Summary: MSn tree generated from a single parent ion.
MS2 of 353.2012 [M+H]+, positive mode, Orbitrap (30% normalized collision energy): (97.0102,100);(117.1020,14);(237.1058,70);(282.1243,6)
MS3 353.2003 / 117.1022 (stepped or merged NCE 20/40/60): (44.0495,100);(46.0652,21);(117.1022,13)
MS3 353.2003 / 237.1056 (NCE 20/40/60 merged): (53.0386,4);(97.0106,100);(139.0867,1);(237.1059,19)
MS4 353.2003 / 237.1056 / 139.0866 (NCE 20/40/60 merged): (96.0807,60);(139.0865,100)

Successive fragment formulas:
C17H29N4O2S+, minus C12H16N2OS gives C5H13N2O+
C17H29N4O2S+, minus C5H12N2O gives C12H17N2OS+, minus C5H6S gives C7H11N2O+
Q: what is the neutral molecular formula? C17H28N4O2S
Give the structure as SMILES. CN(C)C(=O)C(C)NC(=O)NCC1CCN(Cc2cccs2)CC1
